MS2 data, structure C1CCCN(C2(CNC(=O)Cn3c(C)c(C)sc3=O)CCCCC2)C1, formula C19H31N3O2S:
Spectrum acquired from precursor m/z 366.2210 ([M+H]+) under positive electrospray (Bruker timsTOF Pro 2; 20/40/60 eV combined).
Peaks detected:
{"mass_to_charge": [86.097,87.027,95.086,114.038,142.033,170.028,187.054,281.133,366.222], "I": [0.33,0.05,0.04,0.32,0.38,0.34,0.05,0.13,1.00], "annotation": ["C5H12N+","","C7H11+","C5H8NS+","C6H8NOS+","C7H8NO2S+","","C14H21N2O2S+","C19H32N3O2S+"]}
